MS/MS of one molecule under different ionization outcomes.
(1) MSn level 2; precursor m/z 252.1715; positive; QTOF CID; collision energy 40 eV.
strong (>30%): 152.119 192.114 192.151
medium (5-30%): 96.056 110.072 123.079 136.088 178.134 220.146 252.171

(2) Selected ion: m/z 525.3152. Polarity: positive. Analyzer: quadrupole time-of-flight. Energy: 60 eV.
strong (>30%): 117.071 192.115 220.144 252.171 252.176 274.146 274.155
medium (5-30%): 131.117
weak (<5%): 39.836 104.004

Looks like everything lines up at 251.1642 from 252.1715 as [M+H]+, 251.1630 from 525.3152 as [2M+Na]+ neutral.
Which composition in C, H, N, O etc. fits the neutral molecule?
C13H21N3O2
Major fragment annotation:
from the [M+H]+ precursor, 220.146 C12H18N3O+, 192.151 C11H18N3+, 192.114 C10H14N3O+, 152.119 C8H14N3+, 136.088 C7H10N3+
SMILES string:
COC1(c2nnc3n2CC(C)(C)CC3)CCOC1
